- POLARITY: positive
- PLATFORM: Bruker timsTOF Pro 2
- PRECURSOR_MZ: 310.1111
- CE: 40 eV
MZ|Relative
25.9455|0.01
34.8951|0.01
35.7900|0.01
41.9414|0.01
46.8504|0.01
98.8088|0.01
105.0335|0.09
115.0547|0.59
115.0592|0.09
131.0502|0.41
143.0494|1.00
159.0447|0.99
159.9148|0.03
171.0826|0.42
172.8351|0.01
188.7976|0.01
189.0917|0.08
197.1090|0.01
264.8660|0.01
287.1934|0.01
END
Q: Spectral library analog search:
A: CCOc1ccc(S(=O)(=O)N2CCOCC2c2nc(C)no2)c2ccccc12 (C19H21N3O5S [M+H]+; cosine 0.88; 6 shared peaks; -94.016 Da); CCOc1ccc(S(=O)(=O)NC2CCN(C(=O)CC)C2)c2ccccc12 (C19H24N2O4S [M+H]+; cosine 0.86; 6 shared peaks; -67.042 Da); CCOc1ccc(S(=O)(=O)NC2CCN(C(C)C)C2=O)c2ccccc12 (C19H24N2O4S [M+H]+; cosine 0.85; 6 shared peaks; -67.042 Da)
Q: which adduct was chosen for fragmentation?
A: [M+H]+
Q: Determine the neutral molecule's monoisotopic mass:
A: 309.1035
Q: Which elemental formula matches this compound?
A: C15H19NO4S
Q: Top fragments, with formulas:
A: 143.0494 C10H7O+; 115.0547 C9H7+
Q: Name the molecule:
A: 4-ethoxy-N-(2-hydroxypropyl)naphthalene-1-sulfonamide
Q: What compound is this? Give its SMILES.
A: CCOc1ccc(S(=O)(=O)NCC(C)O)c2ccccc12
